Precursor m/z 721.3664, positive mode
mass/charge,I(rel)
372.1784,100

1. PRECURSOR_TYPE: [2M+Na]+
2. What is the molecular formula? C19H27NO5
3. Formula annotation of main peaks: 372.1784 C19H27NNaO5+
4. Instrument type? Bruker timsTOF Pro 2
5. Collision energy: 20 eV
6. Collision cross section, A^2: 258.2
